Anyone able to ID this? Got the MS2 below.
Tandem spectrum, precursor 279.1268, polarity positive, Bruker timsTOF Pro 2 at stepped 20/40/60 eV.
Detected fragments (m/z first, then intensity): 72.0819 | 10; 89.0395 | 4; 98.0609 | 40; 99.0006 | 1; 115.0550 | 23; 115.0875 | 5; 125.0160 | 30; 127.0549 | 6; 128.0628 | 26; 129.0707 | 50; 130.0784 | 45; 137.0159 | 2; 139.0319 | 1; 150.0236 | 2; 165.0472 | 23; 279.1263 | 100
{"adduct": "[M+H]+", "precursor_ion": "C15H20ClN2O+", "fragments": "165.0472 C10H10Cl+; 130.0784 C10H10+; 129.0707 C10H9+; 128.0628 C10H8+; 125.0160 C7H6Cl+; 115.0550 C9H7+; 98.0609 C5H8NO+; 72.0819 C4H10N+", "formula": "C15H19ClN2O", "smiles": "O=C(NC1CC(c2ccccc2Cl)C1)N1CCCC1"}
